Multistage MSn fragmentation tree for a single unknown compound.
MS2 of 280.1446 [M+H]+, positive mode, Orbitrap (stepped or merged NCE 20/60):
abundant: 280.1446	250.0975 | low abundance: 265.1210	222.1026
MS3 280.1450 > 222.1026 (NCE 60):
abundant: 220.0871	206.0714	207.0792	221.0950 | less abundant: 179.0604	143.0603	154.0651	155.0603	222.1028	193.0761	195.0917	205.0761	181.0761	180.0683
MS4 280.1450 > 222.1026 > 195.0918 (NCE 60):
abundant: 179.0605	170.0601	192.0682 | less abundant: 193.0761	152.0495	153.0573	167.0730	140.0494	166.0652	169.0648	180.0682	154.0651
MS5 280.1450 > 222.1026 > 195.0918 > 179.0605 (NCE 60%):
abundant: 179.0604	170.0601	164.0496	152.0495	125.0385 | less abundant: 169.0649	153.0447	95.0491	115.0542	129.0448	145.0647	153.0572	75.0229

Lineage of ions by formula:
C17H18N3O+ -(C3H6O)-> C14H12N3+ -(CHN)-> C13H11N2+ -(CH4)-> C12H7N2+
FORMULA: C17H17N3O
SMILES: COc1ccc(N(C)c2nc(C)nc3ccccc23)cc1
NAME: Verubulin
